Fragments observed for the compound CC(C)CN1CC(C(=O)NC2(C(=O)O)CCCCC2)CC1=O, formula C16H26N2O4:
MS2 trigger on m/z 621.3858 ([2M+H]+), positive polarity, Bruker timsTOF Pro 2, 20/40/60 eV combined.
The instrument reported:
[
1) 621.388=5
2) 311.197=100 (C16H27N2O4+)
3) 265.191=30 (C15H25N2O2+)
4) 226.108=3 (C11H16NO4+)
5) 186.112=3 (C9H16NO3+)
6) 180.101=3 (C10H14NO2+)
7) 144.103=3 (C7H14NO2+)
8) 140.109=2 (C8H14NO+)
9) 98.097=12 (C6H12N+)
10) 86.097=11 (C5H12N+)
]
CCS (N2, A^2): 250.1
